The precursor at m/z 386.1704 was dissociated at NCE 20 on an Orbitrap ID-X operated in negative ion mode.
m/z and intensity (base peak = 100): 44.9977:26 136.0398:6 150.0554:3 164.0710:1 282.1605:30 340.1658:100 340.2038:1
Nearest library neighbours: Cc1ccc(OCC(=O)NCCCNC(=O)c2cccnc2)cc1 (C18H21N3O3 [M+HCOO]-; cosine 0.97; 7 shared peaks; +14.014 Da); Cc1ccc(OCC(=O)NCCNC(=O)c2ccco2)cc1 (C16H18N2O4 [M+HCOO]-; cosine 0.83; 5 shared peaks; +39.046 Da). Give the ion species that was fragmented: [M+HCOO]-. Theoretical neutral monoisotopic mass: 341.1739. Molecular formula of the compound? C19H23N3O3. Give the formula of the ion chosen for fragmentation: C20H24N3O5-. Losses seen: CH2O2 (formic acid from the adduct) to 340.1658. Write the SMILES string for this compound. Cc1cccc(OCC(=O)NCCCNC(=O)c2ccc(C)nc2)c1.
